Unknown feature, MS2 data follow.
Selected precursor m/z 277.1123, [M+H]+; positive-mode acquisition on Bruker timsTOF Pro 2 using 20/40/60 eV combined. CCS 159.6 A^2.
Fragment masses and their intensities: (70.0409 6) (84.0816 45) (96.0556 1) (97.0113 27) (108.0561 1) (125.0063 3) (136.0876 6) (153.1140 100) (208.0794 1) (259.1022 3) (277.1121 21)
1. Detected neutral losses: H2O (water) to 259.1022
2. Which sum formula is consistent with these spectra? C13H16N4OS
3. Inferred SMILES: O=C(Cc1cccs1)N1CCCCC1c1nc[nH]n1
4. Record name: 2-(thiophen-2-yl)-1-[2-(1H-1,2,4-triazol-3-yl)piperidin-1-yl]ethan-1-one
